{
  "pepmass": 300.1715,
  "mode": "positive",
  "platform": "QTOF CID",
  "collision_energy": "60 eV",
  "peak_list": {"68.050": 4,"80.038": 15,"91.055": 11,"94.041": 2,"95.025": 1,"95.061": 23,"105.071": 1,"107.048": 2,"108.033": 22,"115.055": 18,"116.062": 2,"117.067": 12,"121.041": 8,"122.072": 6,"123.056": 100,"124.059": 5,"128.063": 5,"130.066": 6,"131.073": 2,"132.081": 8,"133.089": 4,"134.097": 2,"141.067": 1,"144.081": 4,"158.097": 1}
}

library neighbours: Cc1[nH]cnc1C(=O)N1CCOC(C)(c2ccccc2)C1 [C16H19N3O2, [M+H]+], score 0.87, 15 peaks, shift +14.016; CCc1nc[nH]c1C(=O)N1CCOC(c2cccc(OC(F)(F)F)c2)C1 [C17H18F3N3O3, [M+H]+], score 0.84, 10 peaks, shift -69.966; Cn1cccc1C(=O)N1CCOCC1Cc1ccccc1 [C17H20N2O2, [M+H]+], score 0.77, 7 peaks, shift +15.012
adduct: [M+H]+
neutral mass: 299.1634
candidate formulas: C17H21N3O2 (+2.8 ppm), C14H25ClF3N (+4.9 ppm), C10H26FN5S2 (+9.6 ppm); 21 CHNOPSFCl formulas within 10 ppm
formula: C17H21N3O2
rdbe: 9
groups: amide; benzene ring; morpholine; imidazole
smiles: c1nc(CC)c(C(=O)N2CCOC(C)(c3ccccc3)C2)[nH]1
